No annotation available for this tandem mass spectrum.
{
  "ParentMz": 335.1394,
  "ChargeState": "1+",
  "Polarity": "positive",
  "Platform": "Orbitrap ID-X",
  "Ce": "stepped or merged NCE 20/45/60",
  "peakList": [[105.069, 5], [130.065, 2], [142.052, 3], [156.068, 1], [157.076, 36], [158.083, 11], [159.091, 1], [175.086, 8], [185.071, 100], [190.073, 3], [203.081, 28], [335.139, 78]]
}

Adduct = [M+H]+
Formula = C20H18N2O3
Name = 2-(4-methylphenyl)-2-oxoethyl 2,3-dimethyl-6-quinoxalinecarboxylate
Smiles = Cc1ccc(C(=O)COC(=O)c2ccc3nc(C)c(C)nc3c2)cc1
